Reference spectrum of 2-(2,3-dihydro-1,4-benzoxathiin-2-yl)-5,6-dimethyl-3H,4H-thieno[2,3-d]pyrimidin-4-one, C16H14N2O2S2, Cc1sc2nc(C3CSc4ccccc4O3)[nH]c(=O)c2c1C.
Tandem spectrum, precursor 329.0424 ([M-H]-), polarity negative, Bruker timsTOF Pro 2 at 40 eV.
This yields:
LARGE (>30%): 125.006
MEDIUM (5-30%): 203.028 93.034 295.054
SMALL (<5%): 123.998
CCS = 190.7
